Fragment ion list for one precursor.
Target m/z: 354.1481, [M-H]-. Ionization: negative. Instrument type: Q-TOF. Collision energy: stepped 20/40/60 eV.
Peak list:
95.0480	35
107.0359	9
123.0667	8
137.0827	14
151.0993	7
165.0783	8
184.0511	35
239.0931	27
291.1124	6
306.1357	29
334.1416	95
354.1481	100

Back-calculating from [M-H]-, 354.1481 + 1.0073 yields a neutral mass of 355.1554 Da.
Mass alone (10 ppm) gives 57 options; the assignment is C17H18FN7O, error -0.9 ppm, RDBE 12.
Assign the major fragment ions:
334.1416 C17H16N7O-, loss of hydrogen fluoride (FH)
239.0931 C13H11N4O-, loss of C4H6FN3
184.0511 C10H6N3O-, loss of C7H11FN4
137.0827 C6H9N4-, loss of C11H8FN3O
107.0359 C4H3N4-, loss of C13H14FN3O
The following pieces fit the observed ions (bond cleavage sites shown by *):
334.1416 *c1ccccc1-c1n[nH]cc1NC(=O)C1Cn2c(C)nnc2CN1C
184.0511 *C(=O)Nc1c[nH]nc1-c1ccccc1*
Confirmed: c1(C)nnc2n1CC(C(=O)Nc1c[nH]nc1-c1ccccc1F)N(C)C2 (C17H18FN7O).
